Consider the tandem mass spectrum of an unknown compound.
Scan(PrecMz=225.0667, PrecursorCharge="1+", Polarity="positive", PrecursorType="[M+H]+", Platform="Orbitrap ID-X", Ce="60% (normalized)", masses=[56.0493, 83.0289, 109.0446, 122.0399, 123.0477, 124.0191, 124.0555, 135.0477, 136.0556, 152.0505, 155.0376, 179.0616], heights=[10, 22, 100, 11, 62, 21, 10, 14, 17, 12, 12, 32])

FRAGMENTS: 179.0616 C9H8FN2O+, 136.0556 C8H7FN+, 124.0191 C6H3FNO+, 123.0477 C7H6FN+, 109.0446 C7H6F+
DIAGNOSTIC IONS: 109.0446 = fluorobenzyl
FORMULA: C10H9FN2O3
GROUPS: carboxylic acid, urea, benzene ring, aryl fluoride
NAME: 2-fluoro-5-(2-oxoimidazolidin-1-yl)benzoic acid
SMILES: O=C(O)c1cc(N2CCNC2=O)ccc1F
